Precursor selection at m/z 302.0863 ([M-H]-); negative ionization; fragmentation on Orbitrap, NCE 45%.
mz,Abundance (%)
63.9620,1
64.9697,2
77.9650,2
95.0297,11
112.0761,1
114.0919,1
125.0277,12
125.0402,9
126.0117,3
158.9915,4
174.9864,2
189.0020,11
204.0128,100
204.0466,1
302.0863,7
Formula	C13H18FNO4S
Smiles	COc1ccc(F)cc1S(=O)(=O)NCC1(O)CCCC1
